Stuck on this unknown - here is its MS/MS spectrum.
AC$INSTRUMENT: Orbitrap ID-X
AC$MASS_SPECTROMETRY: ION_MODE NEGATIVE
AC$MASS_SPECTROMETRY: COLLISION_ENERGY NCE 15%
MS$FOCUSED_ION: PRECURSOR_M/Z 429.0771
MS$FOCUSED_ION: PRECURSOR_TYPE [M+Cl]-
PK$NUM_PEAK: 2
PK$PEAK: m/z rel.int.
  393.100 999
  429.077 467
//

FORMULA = C18H17F3N4OS
SMILES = c1(C(=O)NCC(c2ccsc2)n2nc(C)cc2C)ccc(C(F)(F)F)nc1
